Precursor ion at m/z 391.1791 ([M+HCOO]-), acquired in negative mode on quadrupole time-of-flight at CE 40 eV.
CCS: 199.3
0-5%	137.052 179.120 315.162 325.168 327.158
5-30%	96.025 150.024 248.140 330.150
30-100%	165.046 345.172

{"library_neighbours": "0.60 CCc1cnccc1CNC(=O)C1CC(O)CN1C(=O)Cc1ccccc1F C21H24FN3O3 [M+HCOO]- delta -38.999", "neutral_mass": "346.1805", "formula": "C18H23FN4O2", "fragments": "345.172 C18H22FN4O2-; 150.024 C7H3FN2O-; 96.025 C5H3FN-", "smiles": "CCn1cc(C(=O)NC(C)c2cncc(F)c2)c(C2CCOCC2)n1"}
